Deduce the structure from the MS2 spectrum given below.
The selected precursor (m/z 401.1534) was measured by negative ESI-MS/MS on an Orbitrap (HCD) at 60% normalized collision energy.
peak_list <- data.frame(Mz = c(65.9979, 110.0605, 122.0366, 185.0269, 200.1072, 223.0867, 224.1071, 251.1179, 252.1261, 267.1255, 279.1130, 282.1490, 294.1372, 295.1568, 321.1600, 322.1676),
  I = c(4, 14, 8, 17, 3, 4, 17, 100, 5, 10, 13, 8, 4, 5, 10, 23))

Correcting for [M-H]-, the parent compound comes out at 401.1534 + 1.0073 = 402.1607 Da.
Of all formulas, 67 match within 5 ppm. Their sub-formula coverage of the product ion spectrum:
C11H24F2N8O4S -0.6 ppm, 98%
C21H26N2O4S -1.6 ppm, 100%
C14H23FN8O3S +2.2 ppm, 98%
C13H28ClFN6O3S -2.3 ppm, 92%
C10H22F3N10O2P -2.5 ppm, 93%
Most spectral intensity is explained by C21H26N2O4S; it sits at -1.6 ppm with RDBE 10.
Main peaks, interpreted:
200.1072 C13H14NO-, loss of C8H11NO3S
185.0269 C8H9O3S-, loss of C13H16N2O
110.0605 C6H8NO-, loss of C15H17NO3S
Verdict: COc1ccc(S(=O)(=O)Nc2ccc3c(c2)CCCN3C(=O)C(C)C)cc1C (formula C21H26N2O4S).
Other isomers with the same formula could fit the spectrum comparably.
